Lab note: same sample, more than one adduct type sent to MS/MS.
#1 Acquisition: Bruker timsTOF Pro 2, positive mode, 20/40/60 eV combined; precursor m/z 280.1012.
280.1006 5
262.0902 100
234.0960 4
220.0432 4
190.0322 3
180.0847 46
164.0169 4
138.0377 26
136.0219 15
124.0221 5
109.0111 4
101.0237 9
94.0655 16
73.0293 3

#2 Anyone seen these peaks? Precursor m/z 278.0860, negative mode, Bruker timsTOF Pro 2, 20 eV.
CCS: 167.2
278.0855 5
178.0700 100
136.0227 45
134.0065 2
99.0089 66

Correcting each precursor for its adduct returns 279.0939 from 280.1012 as [M+H]+, 279.0933 from 278.0860 as [M-H]-.
Best-fit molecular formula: C14H17NO3S. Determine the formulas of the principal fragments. from the [M+H]+ precursor, 262.0902 C14H16NO2S+, 180.0847 C10H14NS+, 138.0377 C7H8NS+, 136.0219 C7H6NS+, 94.0655 C6H8N+. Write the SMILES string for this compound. CC1CCN(C(=O)CCC(=O)O)c2ccccc2S1.
